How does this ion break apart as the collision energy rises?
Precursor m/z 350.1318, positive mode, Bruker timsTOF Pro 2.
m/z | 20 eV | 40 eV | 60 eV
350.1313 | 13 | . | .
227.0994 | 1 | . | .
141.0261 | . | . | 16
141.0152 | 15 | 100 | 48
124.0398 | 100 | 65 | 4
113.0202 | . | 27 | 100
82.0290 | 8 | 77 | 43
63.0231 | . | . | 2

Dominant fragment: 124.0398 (C6H6NO2+) at low energy, 113.0202 (C6H3F2+) at high energy.
adduct: [M+H]+
fragments: 141.0152 C7H3F2O+, 124.0398 C6H6NO2+, 113.0202 C6H3F2+, 82.0290 C4H4NO+
formula: C17H17F2N3O3
smiles: Cc1noc(C)c1C(=O)N1CCN(C(=O)c2ccc(F)c(F)c2)CC1
name: 1-(3,4-difluorobenzoyl)-4-(3,5-dimethyl-1,2-oxazole-4-carbonyl)piperazine
